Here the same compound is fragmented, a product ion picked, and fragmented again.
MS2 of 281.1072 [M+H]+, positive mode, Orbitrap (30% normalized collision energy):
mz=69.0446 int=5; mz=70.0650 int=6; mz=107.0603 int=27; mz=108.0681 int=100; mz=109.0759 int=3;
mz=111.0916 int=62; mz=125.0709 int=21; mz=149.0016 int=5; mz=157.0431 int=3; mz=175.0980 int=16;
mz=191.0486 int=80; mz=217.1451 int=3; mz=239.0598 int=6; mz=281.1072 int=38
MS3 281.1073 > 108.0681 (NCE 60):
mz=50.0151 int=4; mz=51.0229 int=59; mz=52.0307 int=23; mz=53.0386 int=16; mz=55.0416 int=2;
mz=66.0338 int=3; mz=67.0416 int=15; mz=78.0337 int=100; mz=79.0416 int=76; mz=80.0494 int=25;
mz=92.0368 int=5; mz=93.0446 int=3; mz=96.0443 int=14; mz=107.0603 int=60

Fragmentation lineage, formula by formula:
C12H17N4O2S+ -(C6H9N2O2S)-> C6H8N2+
Composition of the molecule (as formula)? C12H16N4O2S. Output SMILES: CC(C)n1cnc(S(=O)(=O)N(C)c2cccnc2)c1.
